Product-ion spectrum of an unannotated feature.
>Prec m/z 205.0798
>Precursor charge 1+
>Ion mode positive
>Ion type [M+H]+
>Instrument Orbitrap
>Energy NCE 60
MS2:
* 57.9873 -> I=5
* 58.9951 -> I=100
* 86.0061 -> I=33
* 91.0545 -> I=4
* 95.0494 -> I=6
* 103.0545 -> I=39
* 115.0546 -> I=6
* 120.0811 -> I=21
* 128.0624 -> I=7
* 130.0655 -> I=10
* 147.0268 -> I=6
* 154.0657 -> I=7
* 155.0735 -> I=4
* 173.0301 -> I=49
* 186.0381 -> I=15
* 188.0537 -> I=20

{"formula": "C11H12N2S", "smiles": "NC(Cc1ccccc1)c1nccs1"}
